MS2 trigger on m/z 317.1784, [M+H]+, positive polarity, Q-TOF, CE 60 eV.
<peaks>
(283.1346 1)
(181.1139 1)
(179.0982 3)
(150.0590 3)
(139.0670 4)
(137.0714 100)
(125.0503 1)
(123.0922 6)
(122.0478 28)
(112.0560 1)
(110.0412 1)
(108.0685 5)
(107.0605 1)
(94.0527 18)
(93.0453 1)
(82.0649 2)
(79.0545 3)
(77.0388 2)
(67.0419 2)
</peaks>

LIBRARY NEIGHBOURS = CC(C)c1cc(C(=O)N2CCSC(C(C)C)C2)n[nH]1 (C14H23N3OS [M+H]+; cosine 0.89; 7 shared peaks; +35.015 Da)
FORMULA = C17H21FN4O
SMILES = CC(C)c1cc(C(=O)Nc2c(F)cccc2N2CCCC2)n[nH]1
